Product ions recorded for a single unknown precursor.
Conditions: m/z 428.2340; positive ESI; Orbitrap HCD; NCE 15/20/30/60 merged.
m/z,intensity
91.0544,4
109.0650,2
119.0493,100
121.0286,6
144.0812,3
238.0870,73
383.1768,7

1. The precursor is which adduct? [M+H]+
2. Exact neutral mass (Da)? 427.2260
3. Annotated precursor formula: C27H30N3O2+
4. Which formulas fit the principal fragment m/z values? 383.1768 C25H23N2O2+; 238.0870 C15H12NO2+; 119.0493 C8H7O+; 91.0544 C7H7+
5. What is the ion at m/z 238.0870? C15H12NO2+
6. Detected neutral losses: C2H7N (dimethylamine or ethylamine) to 383.1768
7. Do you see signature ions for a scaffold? 91.0544 = benzyl/tropylium
8. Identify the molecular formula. C27H29N3O2
9. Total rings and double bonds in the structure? 15
10. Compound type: Benzenoids > Benzene and substituted derivatives > Anilides
11. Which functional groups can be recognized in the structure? amide; tertiary amine; benzene ring
12. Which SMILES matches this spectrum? Cc1ccccc1C(=O)Nc1ccc(C(=O)N2CCCC(N(C)C)c3ccccc32)cc1
13. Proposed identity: Mozavaptan
